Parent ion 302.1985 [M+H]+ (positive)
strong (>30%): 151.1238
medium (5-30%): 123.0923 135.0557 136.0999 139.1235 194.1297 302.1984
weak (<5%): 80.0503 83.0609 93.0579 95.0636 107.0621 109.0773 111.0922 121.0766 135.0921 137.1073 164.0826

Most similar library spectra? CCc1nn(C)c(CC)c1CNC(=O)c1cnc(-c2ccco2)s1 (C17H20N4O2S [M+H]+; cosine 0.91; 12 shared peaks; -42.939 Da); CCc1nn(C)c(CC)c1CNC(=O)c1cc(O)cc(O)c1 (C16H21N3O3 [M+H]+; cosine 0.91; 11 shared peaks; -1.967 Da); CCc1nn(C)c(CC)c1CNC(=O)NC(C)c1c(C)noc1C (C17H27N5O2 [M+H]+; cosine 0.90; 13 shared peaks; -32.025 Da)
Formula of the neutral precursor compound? C16H23N5O
Annotated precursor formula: C16H24N5O+
Write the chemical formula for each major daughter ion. 194.1297 C10H16N3O+, 164.0826 C8H10N3O+, 151.1238 C9H15N2+, 139.1235 C8H15N2+, 136.0999 C8H12N2+, 135.0921 C8H11N2+, 135.0557 C7H7N2O+, 123.0923 C7H11N2+
Does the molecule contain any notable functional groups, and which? urea; pyridine; pyrazole
Structural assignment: CCc1nn(C)c(CC)c1CNC(=O)NCc1ccncc1
Instrument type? Bruker timsTOF Pro 2
CE: stepped 20/40/60 eV
Collision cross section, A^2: 172.2
